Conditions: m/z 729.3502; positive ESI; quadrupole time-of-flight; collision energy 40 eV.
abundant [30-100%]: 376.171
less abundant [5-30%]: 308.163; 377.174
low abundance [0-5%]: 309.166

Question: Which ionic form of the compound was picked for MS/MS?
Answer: [2M+Na]+
Question: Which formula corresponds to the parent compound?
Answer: C19H25F2NO3
